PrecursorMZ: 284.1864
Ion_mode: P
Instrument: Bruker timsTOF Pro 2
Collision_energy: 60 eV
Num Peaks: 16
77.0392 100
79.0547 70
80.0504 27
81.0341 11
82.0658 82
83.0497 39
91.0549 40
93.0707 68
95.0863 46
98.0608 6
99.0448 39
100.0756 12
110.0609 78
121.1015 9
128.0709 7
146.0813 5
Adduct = [M+H]+
Neutral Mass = 283.1784
Precursor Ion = C15H26NO4+
Fragments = 110.0609 C6H8NO+, 93.0707 C7H9+, 82.0658 C5H8N+, 79.0547 C6H7+, 77.0392 C6H5+
Formula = C15H25NO4
Rdbe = 4
Groups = carboxylic acid, amide, alcohol, piperidine
Smiles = O=C(CCCC1CCCC1)N1CCC(O)(C(=O)O)CC1
Name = 1-(4-cyclopentylbutanoyl)-4-hydroxypiperidine-4-carboxylic acid
